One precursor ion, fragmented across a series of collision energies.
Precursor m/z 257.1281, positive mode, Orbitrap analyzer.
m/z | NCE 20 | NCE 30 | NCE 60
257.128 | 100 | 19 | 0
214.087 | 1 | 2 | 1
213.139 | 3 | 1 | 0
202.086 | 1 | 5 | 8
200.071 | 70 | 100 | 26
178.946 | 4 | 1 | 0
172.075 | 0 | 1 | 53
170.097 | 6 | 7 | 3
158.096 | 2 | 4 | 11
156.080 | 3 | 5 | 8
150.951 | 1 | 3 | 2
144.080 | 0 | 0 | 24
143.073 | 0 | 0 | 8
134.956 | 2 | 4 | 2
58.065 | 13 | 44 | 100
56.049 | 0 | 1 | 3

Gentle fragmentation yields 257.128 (C15H17N2O2+) as the main ion, while stronger fragmentation makes 58.065 (C3H8N+) the main ion.
Q: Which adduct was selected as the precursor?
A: [M+H]+
Q: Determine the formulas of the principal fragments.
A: 200.071 C12H10NO2+; 172.075 C11H10NO+; 158.096 C11H12N+; 144.080 C10H10N+; 58.065 C3H8N+
Q: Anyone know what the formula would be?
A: C15H16N2O2
Q: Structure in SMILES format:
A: CCN1CCc2nc3ccccc3c(C(=O)O)c2C1
